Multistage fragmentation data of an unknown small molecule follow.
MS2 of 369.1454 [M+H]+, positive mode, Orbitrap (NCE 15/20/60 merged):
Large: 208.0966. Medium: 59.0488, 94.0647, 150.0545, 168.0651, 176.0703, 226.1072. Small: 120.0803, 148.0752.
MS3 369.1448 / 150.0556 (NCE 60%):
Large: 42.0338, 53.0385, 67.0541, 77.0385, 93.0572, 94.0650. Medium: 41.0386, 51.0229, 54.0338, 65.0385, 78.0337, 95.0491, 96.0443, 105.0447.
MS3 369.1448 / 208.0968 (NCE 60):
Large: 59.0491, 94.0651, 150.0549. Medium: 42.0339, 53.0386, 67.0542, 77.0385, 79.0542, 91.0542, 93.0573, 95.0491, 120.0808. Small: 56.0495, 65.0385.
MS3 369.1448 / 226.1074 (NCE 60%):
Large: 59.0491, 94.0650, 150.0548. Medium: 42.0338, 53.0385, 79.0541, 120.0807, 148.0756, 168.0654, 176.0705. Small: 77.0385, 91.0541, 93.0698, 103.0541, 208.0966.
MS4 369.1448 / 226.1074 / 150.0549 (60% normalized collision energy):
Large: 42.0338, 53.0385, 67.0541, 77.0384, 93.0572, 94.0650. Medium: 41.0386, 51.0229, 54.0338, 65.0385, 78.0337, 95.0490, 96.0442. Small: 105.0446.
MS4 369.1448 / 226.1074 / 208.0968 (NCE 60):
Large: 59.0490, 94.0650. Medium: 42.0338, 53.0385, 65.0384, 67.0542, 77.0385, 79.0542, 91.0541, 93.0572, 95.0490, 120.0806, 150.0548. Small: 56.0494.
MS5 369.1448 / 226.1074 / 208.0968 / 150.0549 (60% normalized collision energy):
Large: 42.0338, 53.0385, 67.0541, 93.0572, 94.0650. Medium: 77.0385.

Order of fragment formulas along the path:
C20H21N2O5+, minus C12H13NO3 gives C8H8NO2+
C20H21N2O5+, minus C9H7NO2 gives C11H14NO3+
Molecular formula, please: C20H20N2O5
Which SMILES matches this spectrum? COCCn1c(C)cc(C)c(C(=O)Nc2ccc3occc(=O)c3c2)c1=O
